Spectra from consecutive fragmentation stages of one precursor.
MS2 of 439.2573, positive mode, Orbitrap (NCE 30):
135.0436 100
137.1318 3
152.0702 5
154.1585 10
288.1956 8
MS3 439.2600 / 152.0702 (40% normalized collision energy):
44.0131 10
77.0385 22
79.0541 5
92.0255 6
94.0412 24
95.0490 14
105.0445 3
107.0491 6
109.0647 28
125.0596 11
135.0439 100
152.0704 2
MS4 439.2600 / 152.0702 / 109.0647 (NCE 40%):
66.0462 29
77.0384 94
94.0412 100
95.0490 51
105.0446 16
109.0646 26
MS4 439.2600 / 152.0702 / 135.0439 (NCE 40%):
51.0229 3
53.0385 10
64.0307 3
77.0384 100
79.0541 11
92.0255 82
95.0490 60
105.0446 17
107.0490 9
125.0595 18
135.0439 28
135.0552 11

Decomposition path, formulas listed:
C26H35N2O4+, minus C18H25NO2 gives C8H10NO2+, minus CHNO gives C7H9O+
C26H35N2O4+, minus C18H25NO2 gives C8H10NO2+, minus H3N gives C8H7O2+
Adduct	[M+H]+
Formula	C26H34N2O4
Smiles	COc1ccc(C(=O)NCC2(C)CC(NC(=O)c3ccc(OC)cc3)CC(C)(C)C2)cc1
